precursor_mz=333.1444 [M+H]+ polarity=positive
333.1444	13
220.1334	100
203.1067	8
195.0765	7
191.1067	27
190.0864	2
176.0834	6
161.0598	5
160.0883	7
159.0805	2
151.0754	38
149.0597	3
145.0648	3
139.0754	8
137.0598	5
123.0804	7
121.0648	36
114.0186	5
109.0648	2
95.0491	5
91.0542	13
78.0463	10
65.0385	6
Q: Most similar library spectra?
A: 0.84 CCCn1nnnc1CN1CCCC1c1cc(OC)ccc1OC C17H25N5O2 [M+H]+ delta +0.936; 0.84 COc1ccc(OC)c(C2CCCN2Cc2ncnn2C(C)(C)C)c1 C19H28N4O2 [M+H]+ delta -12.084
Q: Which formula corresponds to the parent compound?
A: C17H20N2O5
Q: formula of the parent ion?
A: C17H21N2O5+
Q: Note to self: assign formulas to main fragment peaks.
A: 220.1334 C13H18NO2+; 203.1067 C13H15O2+; 191.1067 C12H15O2+; 151.0754 C9H11O2+; 139.0754 C8H11O2+; 121.0648 C8H9O+; 91.0542 C7H7+; 78.0463 C6H6+
Q: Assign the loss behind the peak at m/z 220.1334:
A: C4H3NO3
Q: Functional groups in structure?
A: carboxylic acid; methoxy; tertiary amine; benzene ring; pyrrolidine
Q: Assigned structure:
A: COc1ccc(OC)c(C2CCCN2Cc2nc(C(=O)O)co2)c1
Q: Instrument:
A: Orbitrap ID-X, MSn scans merged into one pseudo-MS2
Q: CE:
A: NCE 20/30/40/60 merged
